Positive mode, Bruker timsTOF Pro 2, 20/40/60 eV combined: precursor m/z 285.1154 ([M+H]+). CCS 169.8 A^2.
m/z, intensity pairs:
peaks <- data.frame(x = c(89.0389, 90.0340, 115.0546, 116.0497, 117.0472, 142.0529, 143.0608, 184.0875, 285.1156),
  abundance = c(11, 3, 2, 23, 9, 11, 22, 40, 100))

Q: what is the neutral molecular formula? C15H13FN4O. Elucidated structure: Cc1nc(C)c(F)c(Oc2ccc(-n3cccn3)cc2)n1.
